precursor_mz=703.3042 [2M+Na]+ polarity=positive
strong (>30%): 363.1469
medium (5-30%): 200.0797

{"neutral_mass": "340.1569", "formula": "C15H24N4O3S", "smiles": "S(=O)(=O)(N(C)CC(=O)Nc1ccc(C)cn1)N1CCCC(C)C1", "instrument": "Bruker timsTOF Pro 2", "collision_energy": "40 eV", "ccs": "264.4"}
